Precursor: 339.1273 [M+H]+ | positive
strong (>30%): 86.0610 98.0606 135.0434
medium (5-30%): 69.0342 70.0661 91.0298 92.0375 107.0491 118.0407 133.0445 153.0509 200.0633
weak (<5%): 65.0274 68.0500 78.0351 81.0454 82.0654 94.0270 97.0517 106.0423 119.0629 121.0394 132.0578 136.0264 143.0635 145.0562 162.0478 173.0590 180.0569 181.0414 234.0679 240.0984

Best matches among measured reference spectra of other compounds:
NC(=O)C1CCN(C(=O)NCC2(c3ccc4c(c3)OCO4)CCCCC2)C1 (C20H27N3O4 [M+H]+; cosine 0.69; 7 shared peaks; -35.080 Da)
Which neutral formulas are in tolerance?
C14H23FO6S (+0.3 ppm), C15H16F2N4O3 (+2.9 ppm), C14H18N4O6 (-7.7 ppm); 68 CHNOPSFCl formulas within 10 ppm
Write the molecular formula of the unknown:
C15H16F2N4O3
What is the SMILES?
n1oc(CCN2CCCC2=O)nc1-c1cccnc1OCC(F)F
Instrument:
Bruker timsTOF Pro 2
Which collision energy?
60 eV
Collision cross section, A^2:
170.6
